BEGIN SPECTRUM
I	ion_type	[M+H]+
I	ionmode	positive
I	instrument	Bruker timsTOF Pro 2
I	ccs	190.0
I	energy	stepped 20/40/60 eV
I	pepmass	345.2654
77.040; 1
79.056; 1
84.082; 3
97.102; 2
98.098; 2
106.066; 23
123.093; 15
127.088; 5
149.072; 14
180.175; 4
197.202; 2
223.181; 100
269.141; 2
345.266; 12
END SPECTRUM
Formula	C20H32N4O
Smiles	Cc1cccnc1CNC(=O)NC1CCN(CC2CCCCC2)CC1
Name	1-[1-(cyclohexylmethyl)piperidin-4-yl]-3-[(3-methylpyridin-2-yl)methyl]urea
